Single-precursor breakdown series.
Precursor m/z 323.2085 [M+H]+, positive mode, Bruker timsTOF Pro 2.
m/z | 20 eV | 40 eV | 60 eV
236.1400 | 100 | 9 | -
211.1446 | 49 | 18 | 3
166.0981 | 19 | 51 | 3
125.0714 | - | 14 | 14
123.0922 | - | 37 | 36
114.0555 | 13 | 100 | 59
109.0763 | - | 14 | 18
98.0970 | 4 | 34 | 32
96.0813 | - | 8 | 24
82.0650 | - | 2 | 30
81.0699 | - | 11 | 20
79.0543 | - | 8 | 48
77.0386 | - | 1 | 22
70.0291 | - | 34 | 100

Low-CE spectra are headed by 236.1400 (C12H18N3O2+); high-CE spectra are headed by 70.0291 (C3H4NO+).
For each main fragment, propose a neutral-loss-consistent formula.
236.1400 C12H18N3O2+; 211.1446 C11H19N2O2+; 166.0981 C8H12N3O+; 125.0714 C6H9N2O+; 123.0922 C7H11N2+; 114.0555 C5H8NO2+; 109.0763 C6H9N2+; 98.0970 C6H12N+
Deduce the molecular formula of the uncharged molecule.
C16H26N4O3
What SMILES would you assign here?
CC(C)c1nc(C2CCCCCN2C(=O)N2CCOCC2)no1
